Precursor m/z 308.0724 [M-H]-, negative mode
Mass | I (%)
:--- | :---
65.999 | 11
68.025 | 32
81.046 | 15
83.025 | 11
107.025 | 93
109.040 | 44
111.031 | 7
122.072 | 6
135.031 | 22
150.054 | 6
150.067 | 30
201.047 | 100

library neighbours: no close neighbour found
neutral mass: 309.0793
formula: C13H13ClFN5O
fragments: 150.067 C7H8N3O-, 135.031 C5H3N4O-, 109.040 C5H5N2O-, 81.046 C4H5N2-, 68.025 C2H2N3-
smiles: O=C(NC1CNCC1n1ccnn1)c1ccc(F)cc1Cl
name: 2-chloro-4-fluoro-N-[(3R,4S)-4-(1H-1,2,3-triazol-1-yl)pyrrolidin-3-yl]benzamide
instrument: Bruker timsTOF Pro 2
collision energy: 40 eV
ccs: 165.4
